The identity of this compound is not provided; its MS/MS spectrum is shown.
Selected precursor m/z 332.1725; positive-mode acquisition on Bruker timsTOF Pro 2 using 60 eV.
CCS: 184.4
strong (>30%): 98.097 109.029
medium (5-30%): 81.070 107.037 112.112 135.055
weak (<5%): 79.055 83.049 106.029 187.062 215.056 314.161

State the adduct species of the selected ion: [M+H]+. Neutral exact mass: 331.1644. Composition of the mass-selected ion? C16H22N5O3+. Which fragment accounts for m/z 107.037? C4H3N4+. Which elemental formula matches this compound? C16H21N5O3. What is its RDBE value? 9. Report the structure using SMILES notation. Cc1ccoc1C(=O)Nc1ncn(CC(=O)N2CCCCCC2)n1.
